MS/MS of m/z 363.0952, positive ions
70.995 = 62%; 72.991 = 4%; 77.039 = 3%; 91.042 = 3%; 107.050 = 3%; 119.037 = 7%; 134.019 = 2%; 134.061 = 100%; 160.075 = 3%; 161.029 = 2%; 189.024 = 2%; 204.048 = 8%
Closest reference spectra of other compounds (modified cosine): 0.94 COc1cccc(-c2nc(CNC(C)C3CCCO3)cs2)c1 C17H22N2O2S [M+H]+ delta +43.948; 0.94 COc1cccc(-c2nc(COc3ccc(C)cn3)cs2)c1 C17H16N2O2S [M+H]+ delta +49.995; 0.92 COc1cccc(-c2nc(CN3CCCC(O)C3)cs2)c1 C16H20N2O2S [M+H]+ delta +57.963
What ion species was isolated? [M+H]+
Exact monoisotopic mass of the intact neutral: 362.0871
Possible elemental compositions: C22H16FO2P (+2.0 ppm), C16H18N4O2S2 (+2.2 ppm), C15H17F3N2O3S (-9.0 ppm); 132 CHNOPSFCl formulas within 10 ppm
Predicted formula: C16H18N4O2S2
Assign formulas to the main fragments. 204.048 C11H10NOS+, 77.039 C6H5+
Please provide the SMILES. COCCn1cnnc1SCc1csc(-c2cccc(OC)c2)n1
Instrument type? Bruker timsTOF Pro 2
Which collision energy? 60 eV
Collision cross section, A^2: 183.4
